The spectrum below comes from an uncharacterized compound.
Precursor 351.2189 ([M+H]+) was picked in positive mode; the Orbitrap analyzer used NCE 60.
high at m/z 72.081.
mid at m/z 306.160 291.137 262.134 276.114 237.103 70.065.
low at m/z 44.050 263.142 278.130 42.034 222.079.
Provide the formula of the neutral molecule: C21H26N4O
Molecule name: N-[2-(DIMETHYLAMINO)ETHYL]-N-ETHYL-2-(4-METHOXYPHENYL)QUINAZOLIN-4-AMINE
Propose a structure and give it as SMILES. CCN(CCN(C)C)c1nc(-c2ccc(OC)cc2)nc2ccccc12
